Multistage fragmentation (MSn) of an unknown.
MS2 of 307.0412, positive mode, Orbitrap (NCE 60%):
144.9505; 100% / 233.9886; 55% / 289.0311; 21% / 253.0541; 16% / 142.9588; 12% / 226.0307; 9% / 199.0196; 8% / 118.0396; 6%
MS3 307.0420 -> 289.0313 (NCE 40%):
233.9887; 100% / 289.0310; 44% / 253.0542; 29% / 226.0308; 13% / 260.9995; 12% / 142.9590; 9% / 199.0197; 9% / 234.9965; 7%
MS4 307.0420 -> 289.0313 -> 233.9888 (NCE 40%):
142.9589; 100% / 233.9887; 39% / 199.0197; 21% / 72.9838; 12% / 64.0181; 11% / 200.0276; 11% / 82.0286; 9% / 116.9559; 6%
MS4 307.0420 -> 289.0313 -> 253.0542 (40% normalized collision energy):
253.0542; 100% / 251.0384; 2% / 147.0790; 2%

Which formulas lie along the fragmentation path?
C13H12ClN4OS+ -(H2O)-> C13H10ClN4S+ -(C3H5N)-> C10H5ClN3S+
C13H12ClN4OS+ -(H2O)-> C13H10ClN4S+ -(ClH)-> C13H9N4S+
ADDUCT: [M+H]+
FORMULA: C13H11ClN4OS
SMILES: CCc1nc2c(NC(=O)c3ccc(Cl)s3)cccn2n1
NAME: 5-CHLORO-N-{2-ETHYL-[1,2,4]TRIAZOLO[1,5-A]PYRIDIN-8-YL}THIOPHENE-2-CARBOXAMIDE
